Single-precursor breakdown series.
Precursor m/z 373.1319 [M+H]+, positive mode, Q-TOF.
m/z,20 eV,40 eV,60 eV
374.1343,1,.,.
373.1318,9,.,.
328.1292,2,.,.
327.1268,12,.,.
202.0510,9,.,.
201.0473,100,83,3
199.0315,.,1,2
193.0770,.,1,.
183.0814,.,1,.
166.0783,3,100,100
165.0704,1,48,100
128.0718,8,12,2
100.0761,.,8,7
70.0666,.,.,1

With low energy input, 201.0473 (C13H10Cl+) is the prominent product ion; with high energy input, 166.0783 (C13H10+) is.
Give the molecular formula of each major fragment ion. 327.1268 C19H20ClN2O+; 201.0473 C13H10Cl+; 166.0783 C13H10+; 165.0704 C13H9+; 128.0718 C6H10NO2+
Neutral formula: C20H21ClN2O3
What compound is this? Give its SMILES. O=C(CN1CCCC1C(=O)O)NC(c1ccccc1)c1cccc(Cl)c1
